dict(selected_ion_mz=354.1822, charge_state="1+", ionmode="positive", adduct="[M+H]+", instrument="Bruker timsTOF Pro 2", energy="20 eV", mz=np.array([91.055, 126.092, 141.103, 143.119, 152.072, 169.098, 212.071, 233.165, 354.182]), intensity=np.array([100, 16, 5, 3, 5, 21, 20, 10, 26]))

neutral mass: 353.1739
fragments: 212.071 C13H10NO2+; 169.098 C8H13N2O2+; 91.055 C7H7+
diagnostic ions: 91.055 = benzyl/tropylium
formula: C20H23N3O3
rdbe: 11
name: 2-{1-[6-(benzyloxy)pyridine-3-carbonyl]piperidin-4-yl}acetamide
smiles: NC(=O)CC1CCN(C(=O)c2ccc(OCc3ccccc3)nc2)CC1
